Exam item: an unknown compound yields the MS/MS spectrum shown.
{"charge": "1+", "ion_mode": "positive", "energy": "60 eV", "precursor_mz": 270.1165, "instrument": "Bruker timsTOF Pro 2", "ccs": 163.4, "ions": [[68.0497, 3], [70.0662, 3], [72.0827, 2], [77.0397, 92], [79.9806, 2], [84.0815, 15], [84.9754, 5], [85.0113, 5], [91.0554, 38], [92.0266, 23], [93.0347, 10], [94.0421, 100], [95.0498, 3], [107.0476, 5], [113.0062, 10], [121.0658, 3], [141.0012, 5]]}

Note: [M+H]+ assumed; M = 270.1165 - 1.0073 = 269.1092 Da.
Elemental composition C13H19NO3S (+2.4 ppm, RDBE 5), picked from 15 formulas within 10 ppm.
Annotated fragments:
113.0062 C5H5OS+, loss of C8H15NO2
94.0421 C6H6O+, loss of C7H14NO2S
93.0347 C6H5O+, loss of C7H15NO2S
92.0266 C6H4O+, loss of C7H16NO2S
91.0554 C7H7+, loss of C6H13NO3S
84.0815 C5H10N+, loss of C8H10O3S
77.0397 C6H5+, loss of C7H15NO3S; phenyl
For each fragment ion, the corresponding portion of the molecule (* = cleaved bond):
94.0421 *Oc1cccc(*)c1
93.0347 *Oc1cccc(*)c1
92.0266 *Oc1cccc(*)c1
84.0815 *NC1CC1CC
We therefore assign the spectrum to c1cc(OCC)cc(S(=O)(=O)NC2CC2CC)c1, a compound of formula C13H19NO3S.
